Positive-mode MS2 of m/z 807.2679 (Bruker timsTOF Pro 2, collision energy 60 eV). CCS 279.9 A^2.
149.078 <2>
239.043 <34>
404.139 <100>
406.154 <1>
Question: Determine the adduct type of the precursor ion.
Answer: [2M+H]+
Question: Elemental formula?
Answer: C21H17F4N3O
Question: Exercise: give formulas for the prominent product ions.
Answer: 239.043 C11H6F3N2O+
Question: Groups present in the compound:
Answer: amide, benzene ring, pyrrolidine, pyrazole, trifluoromethyl, aryl fluoride
Question: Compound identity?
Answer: 1-{4-[3-(3-fluorophenyl)pyrrolidine-1-carbonyl]phenyl}-3-(trifluoromethyl)-1H-pyrazole
Question: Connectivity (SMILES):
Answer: O=C(c1ccc(-n2ccc(C(F)(F)F)n2)cc1)N1CCC(c2cccc(F)c2)C1
